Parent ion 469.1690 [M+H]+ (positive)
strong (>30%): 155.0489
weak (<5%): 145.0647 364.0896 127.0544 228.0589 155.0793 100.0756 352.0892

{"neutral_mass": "468.1620", "candidate_formulas": "C27H24N4O2S (-0.6 ppm), C13H31Cl2FN8O3S (+3.5 ppm), C14H30ClFN4O10 (-3.7 ppm); 157 CHNOPSFCl formulas within 5 ppm", "formula": "C27H24N4O2S", "smiles": "O=C(Nc1ccccc1-c1cn2c(CN3CCC(O)C3)csc2n1)c1ccc2ccccc2c1", "instrument": "Orbitrap ID-X", "collision_energy": "NCE 45%"}
